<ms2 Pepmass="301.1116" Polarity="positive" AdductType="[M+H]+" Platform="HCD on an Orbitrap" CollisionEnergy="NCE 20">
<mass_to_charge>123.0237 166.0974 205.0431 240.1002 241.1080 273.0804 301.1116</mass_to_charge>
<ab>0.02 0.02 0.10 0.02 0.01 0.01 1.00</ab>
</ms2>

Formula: C15H16N4OS. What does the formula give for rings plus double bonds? 10. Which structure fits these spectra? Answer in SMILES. CCOc1ccc(-c2ccc3nnc(SCC)n3n2)cc1.
